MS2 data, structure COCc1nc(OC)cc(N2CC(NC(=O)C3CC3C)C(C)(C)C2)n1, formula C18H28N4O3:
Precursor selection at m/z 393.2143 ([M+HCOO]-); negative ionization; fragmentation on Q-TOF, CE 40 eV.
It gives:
98.0607 27
166.1240 3
291.1469 6
347.2090 100
Collision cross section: 205.8
